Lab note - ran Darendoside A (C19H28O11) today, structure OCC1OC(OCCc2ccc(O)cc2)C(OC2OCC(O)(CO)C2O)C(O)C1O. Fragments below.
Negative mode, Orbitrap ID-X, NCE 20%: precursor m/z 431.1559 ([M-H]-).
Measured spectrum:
strong (>30%): 149.0446 191.0548 431.1526
medium (5-30%): 44.9977 59.0134 71.0133 89.0238 99.0081 101.0238 113.0238 131.0343 161.0447 223.1319 233.0647 299.1107
